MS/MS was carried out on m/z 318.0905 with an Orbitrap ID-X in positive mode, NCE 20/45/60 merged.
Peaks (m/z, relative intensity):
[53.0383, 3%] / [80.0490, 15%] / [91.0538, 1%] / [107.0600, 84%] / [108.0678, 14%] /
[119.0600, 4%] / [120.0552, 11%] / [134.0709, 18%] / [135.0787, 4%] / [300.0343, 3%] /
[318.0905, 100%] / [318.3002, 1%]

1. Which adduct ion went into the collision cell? [M+H]+
2. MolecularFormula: C15H15N3O3S
3. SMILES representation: CC(=O)c1ccc(S(=O)(=O)N2CCc3ncncc3C2)cc1
